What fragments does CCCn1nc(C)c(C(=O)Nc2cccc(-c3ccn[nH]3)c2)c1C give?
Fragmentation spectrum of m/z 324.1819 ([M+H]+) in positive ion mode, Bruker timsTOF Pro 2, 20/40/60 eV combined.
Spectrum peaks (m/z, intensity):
Ion m/z | RA | label
:--- | :--- | :---
97.0771 | 6 | C5H9N2+
123.0562 | 100 | C6H7N2O+
139.1241 | 22 | C8H15N2+
165.1032 | 91 | C9H13N2O+
324.1831 | 94 | C18H22N5O+
